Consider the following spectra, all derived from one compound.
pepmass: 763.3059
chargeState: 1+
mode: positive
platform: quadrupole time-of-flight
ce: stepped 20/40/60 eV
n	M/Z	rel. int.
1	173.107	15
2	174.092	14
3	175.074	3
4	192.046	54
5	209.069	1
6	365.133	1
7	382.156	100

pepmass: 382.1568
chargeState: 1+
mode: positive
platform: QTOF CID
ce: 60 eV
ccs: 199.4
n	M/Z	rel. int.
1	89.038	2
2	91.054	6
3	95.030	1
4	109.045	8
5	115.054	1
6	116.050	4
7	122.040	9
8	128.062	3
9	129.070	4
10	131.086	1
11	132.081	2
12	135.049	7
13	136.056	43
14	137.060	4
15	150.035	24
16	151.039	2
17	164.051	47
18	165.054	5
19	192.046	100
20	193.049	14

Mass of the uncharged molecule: 381.1493 from 763.3059 as [2M+H]+, 381.1495 from 382.1568 as [M+H]+.
- Top-ranked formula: C21H20FN3O3
- Major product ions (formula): from the [M+H]+ precursor, 192.046 C10H7FNO2+, 164.051 C9H7FNO+, 150.035 C8H5FNO+, 136.056 C8H7FN+, 122.040 C7H5FN+
- Enter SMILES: O=C1CCc2cc(C(=O)NC3CCC(=O)NC3c3ccccc3)c(F)cc2N1
